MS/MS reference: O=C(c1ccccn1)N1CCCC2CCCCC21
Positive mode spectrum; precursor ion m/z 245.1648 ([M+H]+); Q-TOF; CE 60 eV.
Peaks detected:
> 30 % at m/z 78.034 [C5H4N+].
5–30 % at m/z 81.070 [C6H9+] 79.055 [C6H7+].
≤ 5 % at m/z 106.029 [C6H4NO+] 77.039 [C6H5+] 67.055 [C5H7+].
